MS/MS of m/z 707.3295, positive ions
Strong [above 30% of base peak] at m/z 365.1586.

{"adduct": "[2M+Na]+", "neutral_mass": "342.1692", "formula": "C18H22N4O3", "precursor_ion": "C36H44N8NaO6+", "fragments": "365.1586 C18H22N4NaO3+", "instrument": "Bruker timsTOF Pro 2", "collision_energy": "40 eV", "ccs": "261.0"}
